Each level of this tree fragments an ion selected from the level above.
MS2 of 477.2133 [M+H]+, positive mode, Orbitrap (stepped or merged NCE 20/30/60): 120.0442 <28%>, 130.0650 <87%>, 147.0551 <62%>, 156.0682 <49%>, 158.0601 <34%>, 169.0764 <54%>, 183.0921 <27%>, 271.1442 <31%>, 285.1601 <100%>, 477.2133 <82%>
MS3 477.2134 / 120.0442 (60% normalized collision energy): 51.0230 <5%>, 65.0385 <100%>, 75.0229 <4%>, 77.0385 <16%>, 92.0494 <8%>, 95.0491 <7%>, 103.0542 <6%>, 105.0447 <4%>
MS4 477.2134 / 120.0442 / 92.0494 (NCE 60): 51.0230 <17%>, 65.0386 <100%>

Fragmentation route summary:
C26H29N4O5+, minus C19H23N3O4 gives C7H6NO+, minus CO gives C6H6N+
formula	C26H28N4O5
class	Carboxylic acids and derivatives / Amino acids, peptides, and analogues
smiles	C1(CC(C)C)NC2N(C1=O)c1ccccc1C2(O)CC(C(=O)OC)n1cnc2ccccc2c1=O
